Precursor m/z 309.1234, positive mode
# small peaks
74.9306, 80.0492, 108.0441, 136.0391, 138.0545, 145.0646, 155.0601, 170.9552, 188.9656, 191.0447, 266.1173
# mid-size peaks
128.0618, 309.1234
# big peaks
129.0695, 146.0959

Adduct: [M+H-H2O]+
Candidate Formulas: C18H18N2O4 (+0.1 ppm), C11H24ClN4O3P (-2.4 ppm), C16H23O5P (-5.0 ppm); 28 CHNOPSFCl formulas within 5 ppm
Formula: C18H18N2O4
Precursor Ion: C18H17N2O3+
Groups: alcohol, urea, benzene ring
Smiles: O=C(NCC1(O)CCc2ccccc21)Nc1ccc2c(c1)OCO2
Instrument: Orbitrap ID-X
Collision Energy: stepped or merged NCE 20/30/60
